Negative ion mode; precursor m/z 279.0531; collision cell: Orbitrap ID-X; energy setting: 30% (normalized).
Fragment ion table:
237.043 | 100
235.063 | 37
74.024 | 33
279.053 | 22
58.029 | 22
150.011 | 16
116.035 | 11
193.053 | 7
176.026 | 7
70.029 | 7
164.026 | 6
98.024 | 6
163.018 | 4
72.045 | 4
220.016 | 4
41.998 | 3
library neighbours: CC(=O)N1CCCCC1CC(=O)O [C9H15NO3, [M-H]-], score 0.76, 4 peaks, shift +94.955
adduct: [M-H]-
formula: C13H13ClN2O3
precursor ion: C13H12ClN2O3-
fragments: 237.043 C11H10ClN2O2-; 235.063 C12H12ClN2O-; 74.024 C2H4NO2-
smiles: CC(=O)NC(Cc1c[nH]c2c(Cl)cccc12)C(=O)O
